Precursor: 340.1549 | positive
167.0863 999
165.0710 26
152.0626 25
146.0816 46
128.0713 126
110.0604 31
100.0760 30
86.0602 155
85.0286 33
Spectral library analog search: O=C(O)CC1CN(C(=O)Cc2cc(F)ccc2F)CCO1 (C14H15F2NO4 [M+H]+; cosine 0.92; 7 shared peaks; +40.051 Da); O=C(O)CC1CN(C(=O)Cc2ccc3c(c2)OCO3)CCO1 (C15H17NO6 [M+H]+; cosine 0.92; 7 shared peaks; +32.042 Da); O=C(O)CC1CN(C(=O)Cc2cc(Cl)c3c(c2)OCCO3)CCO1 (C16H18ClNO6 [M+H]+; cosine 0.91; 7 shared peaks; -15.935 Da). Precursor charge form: [M+H]+. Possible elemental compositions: C20H21NO4 (+1.7 ppm), C18H23F2NOS (+2.3 ppm), C10H23Cl2N9 (+6.7 ppm), C15H27F2NOS2 (-7.6 ppm); 46 CHNOPSFCl formulas within 10 ppm. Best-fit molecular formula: C20H21NO4. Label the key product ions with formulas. 167.0863 C13H11+; 146.0816 C6H12NO3+; 128.0713 C6H10NO2+; 86.0602 C4H8NO+; 85.0286 C4H5O2+. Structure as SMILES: O=C(O)CC1CN(C(=O)Cc2ccc(-c3ccccc3)cc2)CCO1. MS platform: Bruker timsTOF Pro 2. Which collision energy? 40 eV. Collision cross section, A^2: 186.8.
